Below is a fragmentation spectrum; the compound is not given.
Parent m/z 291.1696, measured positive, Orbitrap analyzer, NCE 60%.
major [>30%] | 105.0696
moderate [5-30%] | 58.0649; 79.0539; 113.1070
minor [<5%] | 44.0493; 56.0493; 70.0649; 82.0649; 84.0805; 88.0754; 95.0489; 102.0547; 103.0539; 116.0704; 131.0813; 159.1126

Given [M+H]+, one obtains M = 291.1696 - 1.0073 = 290.1623 Da.
Formula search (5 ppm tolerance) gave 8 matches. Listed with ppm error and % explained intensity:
C10H23N6O2P +1.1 ppm, 97%
C16H22N2O3 -2.5 ppm, 100%
C9H19FN8O2 +2.8 ppm, 97%
C9H22N8OS -4.8 ppm, 91%
Tied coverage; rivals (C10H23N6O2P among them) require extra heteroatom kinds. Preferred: C16H22N2O3, -2.5 ppm, RDBE 7.
Fragments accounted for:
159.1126 C7H15N2O2+, loss of C9H8O
113.1070 C6H13N2+, loss of C10H10O3
105.0696 C8H9+, loss of C8H14N2O3
103.0539 C8H7+, loss of C8H16N2O3
79.0539 C6H7+, loss of C10H16N2O3
70.0649 C4H8N+, loss of C12H15NO3
58.0649 C3H8N+, loss of C13H15NO3
All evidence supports C16H22N2O3 with the connectivity CC(C(=O)N1CCCN(CC(=O)O)CC1)c1ccccc1.
